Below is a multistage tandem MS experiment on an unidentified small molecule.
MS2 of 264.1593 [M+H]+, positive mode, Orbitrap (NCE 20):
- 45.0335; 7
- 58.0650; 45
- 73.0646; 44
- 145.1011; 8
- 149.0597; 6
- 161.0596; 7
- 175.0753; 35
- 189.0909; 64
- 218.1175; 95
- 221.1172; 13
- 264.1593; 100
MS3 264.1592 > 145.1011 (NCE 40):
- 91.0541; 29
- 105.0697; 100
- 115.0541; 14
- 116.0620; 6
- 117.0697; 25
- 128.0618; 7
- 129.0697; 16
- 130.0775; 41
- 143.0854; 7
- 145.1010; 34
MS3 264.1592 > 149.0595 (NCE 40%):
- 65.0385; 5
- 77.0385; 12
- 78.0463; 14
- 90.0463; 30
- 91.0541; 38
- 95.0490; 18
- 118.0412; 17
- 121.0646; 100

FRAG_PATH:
C15H22NO3+ -(C4H9NO3)-> C11H13+
C15H22NO3+ -(C6H13NO)-> C9H9O2+
Top-ranked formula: C15H21NO3
2D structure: CCOC1CCNC(c2ccc(C(=O)OC)cc2)C1
